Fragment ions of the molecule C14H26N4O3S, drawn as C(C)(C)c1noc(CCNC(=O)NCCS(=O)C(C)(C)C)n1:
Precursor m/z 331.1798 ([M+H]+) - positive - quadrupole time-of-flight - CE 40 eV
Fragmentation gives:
strong [above 30% of base peak]:
77.007 [C2H5OS+] 127.087 [C6H11N2O+] 139.087 [C7H11N2O+]
medium [5-30%]:
85.077 [C4H9N2+] 87.056 [C3H7N2O+] 94.033 [C2H8NOS+] 98.025 119.027 [C3H7N2OS+] 140.046 [C5H6N3O2+] 156.113 [C7H14N3O+] 182.093 [C8H12N3O2+]
weak [below 5%]:
99.092 [C5H11N2+]
CCS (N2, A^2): 256.7
